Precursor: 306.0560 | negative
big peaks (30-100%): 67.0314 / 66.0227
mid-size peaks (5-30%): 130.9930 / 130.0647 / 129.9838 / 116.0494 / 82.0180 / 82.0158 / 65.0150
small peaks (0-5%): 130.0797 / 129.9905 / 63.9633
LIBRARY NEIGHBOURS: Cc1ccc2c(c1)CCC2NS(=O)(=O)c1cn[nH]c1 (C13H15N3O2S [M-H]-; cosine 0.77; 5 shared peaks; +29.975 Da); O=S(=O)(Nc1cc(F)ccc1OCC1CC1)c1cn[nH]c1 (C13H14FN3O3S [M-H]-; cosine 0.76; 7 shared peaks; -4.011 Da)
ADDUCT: [M-H]-
FORMULA: C13H13N3O4S
SMILES: O=C(O)CC1CN(S(=O)(=O)c2cn[nH]c2)c2ccccc21
INSTRUMENT: Bruker timsTOF Pro 2
COLLISION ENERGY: 60 eV
CCS: 156.9
